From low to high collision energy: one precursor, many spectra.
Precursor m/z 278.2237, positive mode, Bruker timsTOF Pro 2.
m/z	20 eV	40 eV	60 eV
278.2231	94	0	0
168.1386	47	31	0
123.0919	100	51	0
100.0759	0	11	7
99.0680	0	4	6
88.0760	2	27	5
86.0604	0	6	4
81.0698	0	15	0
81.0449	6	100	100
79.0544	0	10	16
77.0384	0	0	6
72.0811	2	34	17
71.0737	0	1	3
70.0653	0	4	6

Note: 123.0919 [C7H11N2+] is the top peak at low CE, replaced by 81.0449 [C4H5N2+] once the energy is high.
1. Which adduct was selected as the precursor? [M+H]+
2. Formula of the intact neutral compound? C16H27N3O
3. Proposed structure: CC(C)n1ccnc1CN1CCOCC(C2CCC2)C1
